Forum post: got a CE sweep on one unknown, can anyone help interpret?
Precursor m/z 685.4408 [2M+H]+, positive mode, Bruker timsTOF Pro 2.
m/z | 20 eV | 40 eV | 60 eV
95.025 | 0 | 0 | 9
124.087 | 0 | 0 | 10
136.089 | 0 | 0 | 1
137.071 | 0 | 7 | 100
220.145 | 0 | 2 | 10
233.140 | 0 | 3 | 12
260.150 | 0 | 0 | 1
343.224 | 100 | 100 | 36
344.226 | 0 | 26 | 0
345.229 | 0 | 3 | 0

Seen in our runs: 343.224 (C18H27N6O+) tops the low-energy scan, 137.071 (C7H9N2O+) tops the high-energy scan.
{"fragments": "343.224 C18H27N6O+; 233.140 C12H17N4O+; 220.145 C12H18N3O+; 137.071 C7H9N2O+; 124.087 C6H10N3+", "formula": "C18H26N6O", "smiles": "n1nc(N(C)C2CCN(C(=O)c3cnn(C(C)C)c3)CC2)ccc1C", "name": "N,6-dimethyl-N-{1-[1-(propan-2-yl)-1H-pyrazole-4-carbonyl]piperidin-4-yl}pyridazin-3-amine"}
